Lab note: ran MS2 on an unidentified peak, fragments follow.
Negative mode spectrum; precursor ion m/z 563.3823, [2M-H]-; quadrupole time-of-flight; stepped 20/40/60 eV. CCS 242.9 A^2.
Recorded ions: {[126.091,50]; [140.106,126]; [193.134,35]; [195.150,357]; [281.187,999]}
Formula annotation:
C15H26N2O3
Suggested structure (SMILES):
CC(CC(=O)O)N1CCN(C(=O)CCC2CCC2)CC1
Which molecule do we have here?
3-[4-(3-cyclobutylpropanoyl)piperazin-1-yl]butanoic acid
